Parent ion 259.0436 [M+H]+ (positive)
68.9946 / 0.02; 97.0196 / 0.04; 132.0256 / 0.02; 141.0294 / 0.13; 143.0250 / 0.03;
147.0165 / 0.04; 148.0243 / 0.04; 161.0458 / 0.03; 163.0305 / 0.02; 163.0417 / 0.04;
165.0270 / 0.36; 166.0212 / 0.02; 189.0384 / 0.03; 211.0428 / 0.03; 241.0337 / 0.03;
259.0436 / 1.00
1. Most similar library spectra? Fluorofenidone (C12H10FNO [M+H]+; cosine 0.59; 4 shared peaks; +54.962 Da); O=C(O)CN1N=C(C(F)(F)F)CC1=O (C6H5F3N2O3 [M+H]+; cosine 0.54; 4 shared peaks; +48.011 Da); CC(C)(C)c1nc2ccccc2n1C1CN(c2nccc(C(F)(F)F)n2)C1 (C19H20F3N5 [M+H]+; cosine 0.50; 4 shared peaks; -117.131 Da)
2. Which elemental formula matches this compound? C9H5F3N4O2
3. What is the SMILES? O=C(O)c1ccn(-c2nccc(C(F)(F)F)n2)n1
4. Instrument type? Orbitrap ID-X
5. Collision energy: stepped or merged NCE 20/60
